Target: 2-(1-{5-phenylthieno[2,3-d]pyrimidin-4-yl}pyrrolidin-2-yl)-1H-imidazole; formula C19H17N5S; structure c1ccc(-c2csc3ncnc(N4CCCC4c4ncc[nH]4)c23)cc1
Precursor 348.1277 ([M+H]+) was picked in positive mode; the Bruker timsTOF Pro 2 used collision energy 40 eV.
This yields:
tall [30-100%]: 121.0769. medium [5-30%]: 106.0533 / 228.0596 / 280.0905. short [0-5%]: 119.0611 / 282.0899.
